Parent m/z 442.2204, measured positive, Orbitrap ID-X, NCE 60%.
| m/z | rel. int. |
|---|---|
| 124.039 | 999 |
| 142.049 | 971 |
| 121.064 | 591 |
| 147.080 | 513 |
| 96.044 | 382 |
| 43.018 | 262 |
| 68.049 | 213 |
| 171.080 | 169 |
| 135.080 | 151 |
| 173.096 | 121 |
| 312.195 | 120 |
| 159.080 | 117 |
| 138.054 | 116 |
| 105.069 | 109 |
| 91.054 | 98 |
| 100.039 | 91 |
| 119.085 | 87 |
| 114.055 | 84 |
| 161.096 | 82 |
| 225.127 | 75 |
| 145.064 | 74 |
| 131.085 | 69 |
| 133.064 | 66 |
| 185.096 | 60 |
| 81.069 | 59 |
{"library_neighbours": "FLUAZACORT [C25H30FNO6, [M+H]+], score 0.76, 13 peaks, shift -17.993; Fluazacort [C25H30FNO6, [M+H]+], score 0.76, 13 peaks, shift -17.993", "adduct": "[M+H]+", "formula": "C25H31NO6", "fragments": "142.049 C6H8NO3+; 124.039 C6H6NO2+; 121.064 C8H9O+", "smiles": "CC(=O)OCC(=O)C12N=C(C)OC1CC1C3CCC4=CC(=O)C=CC4(C)C3C(O)CC12C", "name": "Deflazacort"}
